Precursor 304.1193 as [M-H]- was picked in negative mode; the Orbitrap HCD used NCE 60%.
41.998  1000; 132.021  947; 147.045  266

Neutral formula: C16H19NO5
Fragment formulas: 147.045 C9H7O2-; 41.998 CNO-
Putative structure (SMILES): COc1cccc2cc(C(=O)NCC3(O)CCOCC3)oc12
